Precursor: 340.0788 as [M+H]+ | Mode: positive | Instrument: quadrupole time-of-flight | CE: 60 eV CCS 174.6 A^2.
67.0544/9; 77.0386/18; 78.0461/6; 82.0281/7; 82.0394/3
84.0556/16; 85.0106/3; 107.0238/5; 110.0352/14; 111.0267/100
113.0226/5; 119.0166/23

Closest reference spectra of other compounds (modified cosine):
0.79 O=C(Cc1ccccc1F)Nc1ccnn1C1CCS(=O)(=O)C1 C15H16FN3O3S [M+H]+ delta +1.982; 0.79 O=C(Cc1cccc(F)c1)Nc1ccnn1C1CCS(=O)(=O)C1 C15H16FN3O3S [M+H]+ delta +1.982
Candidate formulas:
C10H20ClF2NO5S (-1.0 ppm), C14H17N3O3S2 (+1.2 ppm), C12H18ClNO8 (-1.7 ppm), C11H15F6NO2S (-3.7 ppm), C13H13F4NO5 (-4.3 ppm); 91 CHNOPSFCl formulas within 10 ppm
Candidate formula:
C14H17N3O3S2
Major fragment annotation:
119.0166 C4H7O2S+, 111.0267 C6H7S+, 110.0352 C4H4N3O+, 107.0238 C5H3N2O+, 84.0556 C3H6N3+
From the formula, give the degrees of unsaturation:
8
Inferred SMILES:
CC(C(=O)Nc1ccnn1C1CCS(=O)(=O)C1)c1cccs1
Compound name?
N-[1-(1,1-dioxo-1lambda6-thiolan-3-yl)-1H-pyrazol-5-yl]-2-(thiophen-2-yl)propanamide
